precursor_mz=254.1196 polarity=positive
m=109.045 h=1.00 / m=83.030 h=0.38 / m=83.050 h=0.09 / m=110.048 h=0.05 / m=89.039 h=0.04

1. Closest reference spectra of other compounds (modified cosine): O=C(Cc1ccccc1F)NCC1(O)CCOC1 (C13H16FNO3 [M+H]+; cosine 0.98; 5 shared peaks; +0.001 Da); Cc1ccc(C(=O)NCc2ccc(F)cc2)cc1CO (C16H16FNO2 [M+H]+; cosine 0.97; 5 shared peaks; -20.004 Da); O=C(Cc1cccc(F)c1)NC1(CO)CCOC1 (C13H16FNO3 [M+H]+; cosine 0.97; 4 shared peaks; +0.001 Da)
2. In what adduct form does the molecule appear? [M+H]+
3. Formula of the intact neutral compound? C13H16FNO3
4. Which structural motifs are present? amide; alcohol; benzene ring; aryl fluoride
5. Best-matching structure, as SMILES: O=C(Cc1cccc(F)c1)NCC1(O)CCOC1
6. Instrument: Bruker timsTOF Pro 2
7. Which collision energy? 60 eV
8. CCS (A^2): 157.6
